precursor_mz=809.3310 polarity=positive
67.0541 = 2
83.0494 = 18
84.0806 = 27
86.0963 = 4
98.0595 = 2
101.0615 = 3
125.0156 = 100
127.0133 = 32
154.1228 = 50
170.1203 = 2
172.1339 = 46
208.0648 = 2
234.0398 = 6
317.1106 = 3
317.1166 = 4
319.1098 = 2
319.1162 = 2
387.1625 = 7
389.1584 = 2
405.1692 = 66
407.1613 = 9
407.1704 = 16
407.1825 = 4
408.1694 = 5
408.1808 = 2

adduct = [2M+H]+
formula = C20H25ClN4O3
diagnostic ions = 125.0156 = chlorobenzyl
rdbe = 10
smiles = CC1(C)CN(C(=O)Nc2cnn(Cc3ccc(Cl)cc3)c2)CC2(CCOC2)O1
instrument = Bruker timsTOF Pro 2
collision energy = 60 eV
ccs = 287.2
